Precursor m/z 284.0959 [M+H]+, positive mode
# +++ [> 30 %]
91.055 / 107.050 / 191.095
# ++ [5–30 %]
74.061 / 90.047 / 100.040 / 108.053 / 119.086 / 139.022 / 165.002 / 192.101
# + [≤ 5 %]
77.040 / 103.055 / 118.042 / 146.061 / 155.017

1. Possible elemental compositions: C13H15ClFN3O (-0.5 ppm), C11H11F2N5O2 (+1.9 ppm), C13H17NO4S (+2.8 ppm), C11H14FN5OS (-6.0 ppm), C12H20Cl2FNO (-7.0 ppm); 26 CHNOPSFCl formulas within 10 ppm
2. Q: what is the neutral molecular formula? C13H17NO4S
3. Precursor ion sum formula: C13H18NO4S+
4. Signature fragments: 91.055 = benzyl/tropylium; 77.040 = phenyl
5. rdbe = 6
6. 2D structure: CCS(=O)(=O)c1ccc(CC(=O)N2CC(O)C2)cc1
7. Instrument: Bruker timsTOF Pro 2
8. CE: 40 eV
9. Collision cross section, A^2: 173.4
